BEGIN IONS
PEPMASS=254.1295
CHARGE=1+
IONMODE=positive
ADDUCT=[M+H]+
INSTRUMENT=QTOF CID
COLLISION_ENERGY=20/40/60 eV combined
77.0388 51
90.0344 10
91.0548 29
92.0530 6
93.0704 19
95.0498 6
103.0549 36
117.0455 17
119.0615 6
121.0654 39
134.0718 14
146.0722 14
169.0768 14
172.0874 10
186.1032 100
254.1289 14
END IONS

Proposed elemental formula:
C15H15N3O
Structure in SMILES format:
Cc1ccc(C#N)c(N2CCCC2c2ccco2)n1
